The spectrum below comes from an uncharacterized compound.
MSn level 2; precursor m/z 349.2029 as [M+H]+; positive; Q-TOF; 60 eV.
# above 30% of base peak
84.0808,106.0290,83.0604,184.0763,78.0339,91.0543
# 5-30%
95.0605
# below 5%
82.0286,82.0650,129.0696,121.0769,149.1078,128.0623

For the [M+H]+ case the neutral comes to 349.2029 - 1.0073 = 348.1956 Da.
Mass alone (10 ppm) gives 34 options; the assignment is C21H24N4O, error +1.8 ppm, RDBE 12.
Major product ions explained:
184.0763 C12H10NO+, loss of C9H15N3
106.0290 C6H4NO+, loss of C15H21N3
95.0605 C5H7N2+, loss of C16H18N2O
91.0543 C7H7+, loss of C14H18N4O; benzyl/tropylium
84.0808 C5H10N+, loss of C16H15N3O; tetrahydropyridinium (piperidine type)
83.0604 C4H7N2+, loss of C17H18N2O
82.0650 C5H8N+, loss of C16H17N3O
82.0286 C4H4NO+, loss of C17H21N3
78.0339 C5H4N+, loss of C16H21N3O
Which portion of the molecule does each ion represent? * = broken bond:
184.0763 *C(=O)c1ccc(Cc2ccccc2)[nH]1
106.0290 *Cc1ccc(C(*)=O)[nH]1
95.0605 *C(*)c1ccnn1C
91.0543 *Cc1ccccc1
Result: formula C21H24N4O, SMILES Cn1nccc1C1CCCCN1C(=O)c1ccc(Cc2ccccc2)[nH]1
Exact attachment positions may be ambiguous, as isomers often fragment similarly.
